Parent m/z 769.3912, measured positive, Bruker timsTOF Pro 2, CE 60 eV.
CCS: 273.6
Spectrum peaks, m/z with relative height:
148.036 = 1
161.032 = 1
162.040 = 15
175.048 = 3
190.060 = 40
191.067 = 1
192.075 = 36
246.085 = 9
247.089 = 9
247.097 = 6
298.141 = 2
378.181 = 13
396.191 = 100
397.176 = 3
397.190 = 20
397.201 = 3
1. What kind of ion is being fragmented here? [2M+Na]+
2. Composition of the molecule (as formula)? C20H27N3O4
3. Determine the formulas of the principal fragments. 246.085 C10H13N3NaO3+; 192.075 C7H11N3NaO2+; 190.060 C7H9N3NaO2+
4. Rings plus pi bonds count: 9
5. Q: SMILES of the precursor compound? Cc1cc(NC(=O)CN(C)C(=O)C(C)Oc2ccc(C(C)(C)C)cc2)no1
